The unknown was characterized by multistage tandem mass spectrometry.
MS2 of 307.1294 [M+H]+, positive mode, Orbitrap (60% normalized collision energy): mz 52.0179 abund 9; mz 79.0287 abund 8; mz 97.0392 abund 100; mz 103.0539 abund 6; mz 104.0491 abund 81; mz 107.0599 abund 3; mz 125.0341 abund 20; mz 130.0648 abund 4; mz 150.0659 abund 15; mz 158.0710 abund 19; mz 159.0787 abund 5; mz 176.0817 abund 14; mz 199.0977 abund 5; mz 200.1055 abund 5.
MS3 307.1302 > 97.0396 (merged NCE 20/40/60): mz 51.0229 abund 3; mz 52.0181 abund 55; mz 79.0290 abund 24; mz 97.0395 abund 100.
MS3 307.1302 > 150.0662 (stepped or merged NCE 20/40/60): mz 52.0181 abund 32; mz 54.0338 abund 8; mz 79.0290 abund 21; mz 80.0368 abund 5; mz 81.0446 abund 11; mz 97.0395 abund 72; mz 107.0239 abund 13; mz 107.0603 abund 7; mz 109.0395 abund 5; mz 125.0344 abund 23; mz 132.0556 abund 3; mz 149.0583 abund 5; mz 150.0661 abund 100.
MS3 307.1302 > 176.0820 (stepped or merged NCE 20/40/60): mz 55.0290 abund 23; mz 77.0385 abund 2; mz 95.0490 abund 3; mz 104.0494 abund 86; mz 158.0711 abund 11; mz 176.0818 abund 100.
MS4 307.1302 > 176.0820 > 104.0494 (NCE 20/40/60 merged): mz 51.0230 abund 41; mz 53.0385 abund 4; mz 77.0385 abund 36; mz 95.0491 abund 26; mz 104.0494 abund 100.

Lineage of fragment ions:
C16H15N6O+ -(C9H7N3)-> C7H8N3O+
Molecular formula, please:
C16H14N6O
Structural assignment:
O=C(c1cnccn1)N1CCn2c(nnc2-c2ccccc2)C1
Which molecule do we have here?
[3-PHENYL-5,6-DIHYDRO[1,2,4]TRIAZOLO[4,3-A]PYRAZIN-7(8H)-YL](2-PYRAZINYL)METHANONE
